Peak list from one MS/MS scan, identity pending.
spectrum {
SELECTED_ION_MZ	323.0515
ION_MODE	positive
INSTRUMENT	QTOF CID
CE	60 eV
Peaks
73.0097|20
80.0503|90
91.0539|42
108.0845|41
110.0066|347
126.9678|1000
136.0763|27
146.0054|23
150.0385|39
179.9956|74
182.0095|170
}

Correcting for [M+H]+, the parent compound comes out at 323.0515 - 1.0073 = 322.0442 Da.
Q: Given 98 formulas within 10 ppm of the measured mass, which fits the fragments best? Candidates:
C10H10F3N4O3P -0.1 ppm, 98%
C11H10ClF3N4O2 -0.7 ppm, 98%
C14H14N2O3S2 -1.1 ppm, 100%
C8H15N6O2PS2 +2.1 ppm, 100%
Rather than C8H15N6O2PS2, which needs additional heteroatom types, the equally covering C14H14N2O3S2 is selected (-1.1 ppm, RDBE 9).
Annotated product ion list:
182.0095 C8H8NS2+, loss of C6H7NO3
110.0066 C5H4NS+, loss of C9H11NO3S
80.0503 C5H6N+, loss of C9H9NO3S2
Rough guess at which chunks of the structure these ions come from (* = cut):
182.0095 *c1sc(-c2cccs2)nc1C
The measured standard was 1-[4-methyl-2-(thiophen-2-yl)-1,3-thiazole-5-carbonyl]pyrrolidine-2-carboxylic acid (C14H14N2O3S2), SMILES c1(-c2cccs2)nc(C)c(C(=O)N2CCCC2C(=O)O)s1.
